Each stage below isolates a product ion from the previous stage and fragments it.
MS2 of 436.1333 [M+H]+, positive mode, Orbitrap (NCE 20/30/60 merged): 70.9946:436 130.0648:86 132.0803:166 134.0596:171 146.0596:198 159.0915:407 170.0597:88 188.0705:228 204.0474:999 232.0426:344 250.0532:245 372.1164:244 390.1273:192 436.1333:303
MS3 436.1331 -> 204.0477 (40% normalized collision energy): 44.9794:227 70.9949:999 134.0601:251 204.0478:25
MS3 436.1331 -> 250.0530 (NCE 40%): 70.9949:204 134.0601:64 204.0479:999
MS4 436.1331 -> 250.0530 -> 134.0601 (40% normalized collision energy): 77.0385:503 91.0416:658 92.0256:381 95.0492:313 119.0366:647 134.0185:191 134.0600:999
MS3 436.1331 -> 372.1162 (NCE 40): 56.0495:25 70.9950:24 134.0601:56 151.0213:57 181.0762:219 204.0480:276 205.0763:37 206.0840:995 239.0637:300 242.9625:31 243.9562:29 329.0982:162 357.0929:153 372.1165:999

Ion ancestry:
C23H22N3O4S+ -(C12H12N2O3)-> C11H10NOS+
C23H22N3O4S+ -(CH4O3)-> C22H18N3OS+
Formula: C23H21N3O4S
Smiles: COc1cccc(-c2nc(CC(=O)NC(Cc3c[nH]c4ccccc34)C(=O)O)cs2)c1
